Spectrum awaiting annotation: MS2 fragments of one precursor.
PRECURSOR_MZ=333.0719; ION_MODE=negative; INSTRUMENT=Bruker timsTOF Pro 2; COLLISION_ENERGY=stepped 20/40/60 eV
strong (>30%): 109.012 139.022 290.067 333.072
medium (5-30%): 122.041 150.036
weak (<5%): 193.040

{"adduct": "[M-H]-", "formula": "C16H15FN2O3S", "smiles": "c1c(C(=O)NC(C(N)=O)c2ccc(F)cc2)sc2c1COCC2", "name": "2-(4-fluorophenyl)-2-({4H,6H,7H-thieno[3,2-c]pyran-2-yl}formamido)acetamide"}
